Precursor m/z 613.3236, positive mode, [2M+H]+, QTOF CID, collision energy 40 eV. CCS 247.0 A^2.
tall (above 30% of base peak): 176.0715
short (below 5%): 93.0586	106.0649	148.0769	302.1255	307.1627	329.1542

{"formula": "C16H22N2O4", "rdbe": "7", "smiles": "CCCCC(NC(=O)c1cc(NC(C)=O)ccc1C)C(=O)O"}
